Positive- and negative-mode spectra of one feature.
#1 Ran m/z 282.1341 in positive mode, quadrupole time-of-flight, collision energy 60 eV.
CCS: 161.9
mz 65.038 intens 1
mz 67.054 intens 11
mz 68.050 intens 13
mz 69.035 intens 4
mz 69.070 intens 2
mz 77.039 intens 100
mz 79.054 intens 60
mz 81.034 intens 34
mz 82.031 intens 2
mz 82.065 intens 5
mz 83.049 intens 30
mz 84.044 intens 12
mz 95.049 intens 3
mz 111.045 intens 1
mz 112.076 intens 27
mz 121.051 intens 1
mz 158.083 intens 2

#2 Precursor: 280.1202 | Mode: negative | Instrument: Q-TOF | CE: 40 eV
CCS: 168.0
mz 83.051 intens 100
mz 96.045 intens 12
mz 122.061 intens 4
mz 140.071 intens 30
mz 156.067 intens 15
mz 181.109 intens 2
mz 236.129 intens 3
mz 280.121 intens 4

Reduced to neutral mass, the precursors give 281.1268 from 282.1341 as [M+H]+; 281.1275 from 280.1202 as [M-H]-.
- Identify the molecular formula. C14H19NO5
- Which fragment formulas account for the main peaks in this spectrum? from the [M+H]+ precursor, 112.076 C6H10NO+, 83.049 C5H7O+, 81.034 C5H5O+, 79.054 C6H7+, 77.039 C6H5+
- Please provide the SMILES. O=C(C1CC2CCC1O2)N1CC2CCOC2(C(=O)O)C1
